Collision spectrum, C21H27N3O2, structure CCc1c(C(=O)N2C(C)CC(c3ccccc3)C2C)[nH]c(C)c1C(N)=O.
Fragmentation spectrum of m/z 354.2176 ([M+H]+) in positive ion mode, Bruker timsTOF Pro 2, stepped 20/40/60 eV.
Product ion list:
mz, height, assignment
176.144, 100, C12H18N+
354.218, 82, C21H28N3O2+
117.070, 55, C9H9+
162.055, 38, C9H8NO2+
179.082, 24, C9H11N2O2+
159.117, 18, C12H15+
91.055, 17, C7H7+
202.123, 14, C13H16NO+
134.060, 13, C8H8NO+
115.055, 11, C9H7+
131.086, 7, C10H11+
105.070, 5, C8H9+
CCS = 191.3
